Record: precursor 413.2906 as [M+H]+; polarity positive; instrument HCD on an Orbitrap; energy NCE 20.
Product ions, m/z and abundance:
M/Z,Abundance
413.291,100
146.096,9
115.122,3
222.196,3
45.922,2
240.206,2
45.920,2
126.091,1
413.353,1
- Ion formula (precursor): C24H37N4O2+
- What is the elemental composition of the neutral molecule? C24H36N4O2
- Count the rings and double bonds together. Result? 9
- Annotation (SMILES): CCN1CCN(C(=O)CC2CCN(C(=O)C3(c4cccnc4)CCCC3)CC2)CC1
